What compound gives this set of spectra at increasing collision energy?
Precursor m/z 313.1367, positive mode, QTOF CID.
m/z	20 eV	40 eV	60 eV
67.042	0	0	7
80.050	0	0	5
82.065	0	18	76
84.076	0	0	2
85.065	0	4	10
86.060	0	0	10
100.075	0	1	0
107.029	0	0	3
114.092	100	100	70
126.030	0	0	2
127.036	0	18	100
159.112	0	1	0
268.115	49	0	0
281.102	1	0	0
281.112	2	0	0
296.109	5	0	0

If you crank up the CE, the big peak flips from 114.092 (C6H12NO+) to 127.036 (C7H5F2+).
1. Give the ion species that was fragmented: [M+H]+
2. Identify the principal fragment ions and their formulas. 268.115 C14H16F2NO2+; 127.036 C7H5F2+; 114.092 C6H12NO+; 86.060 C4H8NO+; 85.065 C5H9O+; 82.065 C5H8N+
3. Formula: C15H18F2N2O3
4. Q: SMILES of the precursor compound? C1(COC)(C(N)=O)CCCN1C(=O)Cc1ccc(F)cc1F
